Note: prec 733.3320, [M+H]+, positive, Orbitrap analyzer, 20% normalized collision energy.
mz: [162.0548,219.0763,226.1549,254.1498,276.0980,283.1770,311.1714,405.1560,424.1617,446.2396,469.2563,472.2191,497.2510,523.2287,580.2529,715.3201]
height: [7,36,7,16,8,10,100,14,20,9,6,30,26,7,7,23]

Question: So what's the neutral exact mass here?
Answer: 732.3231
Question: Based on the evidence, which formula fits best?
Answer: C36H44N8O9
Question: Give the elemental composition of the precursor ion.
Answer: C36H45N8O9+
Question: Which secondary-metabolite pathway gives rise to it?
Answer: Amino acids and Peptides / Oligopeptides / Cyclic peptides
Question: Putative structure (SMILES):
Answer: CC(C)C1NC(=O)CNC(=O)C2CCCN2C(=O)C(Cc2c[nH]c3ccccc23)NC(=O)CNC(=O)C(C(O)c2ccc(O)cc2)NC(=O)CNC1=O
Question: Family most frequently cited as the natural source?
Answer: Trichocomaceae
